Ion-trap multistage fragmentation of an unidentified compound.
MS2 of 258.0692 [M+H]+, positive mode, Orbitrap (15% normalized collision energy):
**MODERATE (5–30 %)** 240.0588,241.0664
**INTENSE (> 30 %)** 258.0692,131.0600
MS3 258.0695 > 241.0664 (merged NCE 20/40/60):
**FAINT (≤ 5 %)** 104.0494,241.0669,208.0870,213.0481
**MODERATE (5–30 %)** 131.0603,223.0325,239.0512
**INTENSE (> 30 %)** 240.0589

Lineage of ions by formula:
C13H12N3OS+ -(HO)-> C13H11N3S+
Formula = C13H11N3OS
Smiles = c1(C(Cc2nc3ccccc3[nH]2)=NO)cccs1
Name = (1Z)-2-(1H-benzimidazol-2-yl)-1-thien-2-ylethanone oxime
